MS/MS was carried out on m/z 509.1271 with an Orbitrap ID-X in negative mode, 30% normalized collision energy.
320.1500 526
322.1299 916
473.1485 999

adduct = [M+Cl]-
formula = C25H23ClN6O2
smiles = O=C(CCCc1nnc2c(=O)n(-c3ccc(Cl)cc3)ccn12)NCCc1c[nH]c2ccccc12
name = 4-[7-(4-CHLOROPHENYL)-8-OXO-7H,8H-[1,2,4]TRIAZOLO[4,3-A]PYRAZIN-3-YL]-N-[2-(1H-INDOL-3-YL)ETHYL]BUTANAMIDE
